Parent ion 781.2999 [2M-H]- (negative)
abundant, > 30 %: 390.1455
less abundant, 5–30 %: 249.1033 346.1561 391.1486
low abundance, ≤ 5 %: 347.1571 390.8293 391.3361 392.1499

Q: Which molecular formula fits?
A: C22H21N3O4
Q: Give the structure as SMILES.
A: COc1ccc(-c2nn(-c3ccccc3)cc2C(=O)N2CCC(C(=O)O)C2)cc1
Q: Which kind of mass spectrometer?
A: Bruker timsTOF Pro 2
Q: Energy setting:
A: 40 eV
Q: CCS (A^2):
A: 278.7
